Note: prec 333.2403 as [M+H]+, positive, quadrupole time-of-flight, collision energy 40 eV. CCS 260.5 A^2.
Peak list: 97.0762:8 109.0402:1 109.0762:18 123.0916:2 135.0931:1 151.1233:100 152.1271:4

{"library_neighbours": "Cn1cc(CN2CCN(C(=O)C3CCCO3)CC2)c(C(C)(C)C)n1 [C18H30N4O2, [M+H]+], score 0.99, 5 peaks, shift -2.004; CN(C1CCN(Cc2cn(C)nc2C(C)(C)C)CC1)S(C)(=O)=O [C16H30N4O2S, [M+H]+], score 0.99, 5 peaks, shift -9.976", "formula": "C17H28N6O", "smiles": "COC1CC(c2nncn2C)N(Cc2cn(C)nc2C(C)(C)C)C1"}
